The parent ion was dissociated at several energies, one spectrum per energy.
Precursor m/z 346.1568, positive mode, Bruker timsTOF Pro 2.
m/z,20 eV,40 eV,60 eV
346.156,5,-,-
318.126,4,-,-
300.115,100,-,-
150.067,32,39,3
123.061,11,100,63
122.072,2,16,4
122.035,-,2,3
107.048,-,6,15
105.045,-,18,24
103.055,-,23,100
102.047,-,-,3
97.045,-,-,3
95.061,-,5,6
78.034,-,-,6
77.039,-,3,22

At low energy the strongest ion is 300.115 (C16H15FN3O2+), but at high energy 103.055 (C8H7+) outgrows it.
adduct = [M+H]+
formula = C18H20FN3O3
smiles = CCOC(=O)c1[nH]nc(NC(=O)C(C)c2cccc(F)c2)c1C1CC1
name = ethyl 4-cyclopropyl-3-[2-(3-fluorophenyl)propanamido]-1H-pyrazole-5-carboxylate
